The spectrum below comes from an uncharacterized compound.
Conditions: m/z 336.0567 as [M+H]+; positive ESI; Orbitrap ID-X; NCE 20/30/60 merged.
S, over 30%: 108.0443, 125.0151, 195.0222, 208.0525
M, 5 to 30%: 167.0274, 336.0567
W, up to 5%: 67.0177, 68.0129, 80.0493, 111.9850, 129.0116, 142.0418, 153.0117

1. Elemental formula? C15H14ClN3O2S
2. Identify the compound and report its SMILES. O=C(CC1CSc2nccc(=O)n21)NCc1ccccc1Cl
